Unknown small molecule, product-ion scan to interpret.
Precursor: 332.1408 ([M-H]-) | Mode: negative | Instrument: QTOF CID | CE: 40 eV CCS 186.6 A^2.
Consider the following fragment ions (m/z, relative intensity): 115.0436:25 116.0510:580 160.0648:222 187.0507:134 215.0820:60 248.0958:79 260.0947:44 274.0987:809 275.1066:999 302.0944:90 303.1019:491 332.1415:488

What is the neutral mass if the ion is [M-H]-? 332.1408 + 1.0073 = 333.1481 Da.
48 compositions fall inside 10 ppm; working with C20H19N3O2 (+1.0 ppm; RDBE 13).
Observed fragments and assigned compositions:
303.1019 C18H13N3O2-, loss of C2H5
274.0987 C17H12N3O-, loss of C3H6O
187.0507 C10H7N2O2-, loss of C10H11N
160.0648 C9H8N2O-, loss of C11H10NO
116.0510 C8H6N-, loss of C12H12N2O2
Portions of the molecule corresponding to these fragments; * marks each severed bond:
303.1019 *N1C(=O)CCc2cc(NC(=O)c3cccc4cc[nH]c34)ccc21
274.0987 *c1cc(NC(=O)c2cccc3cc[nH]c23)ccc1N(*)CC
187.0507 *C(=O)Nc1ccc2c(c1)CCC(=O)N2*
160.0648 *NC(=O)c1cccc2cc[nH]c12
All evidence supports C20H19N3O2 with the connectivity CCN1C(=O)CCc2cc(NC(=O)c3cccc4cc[nH]c34)ccc21.
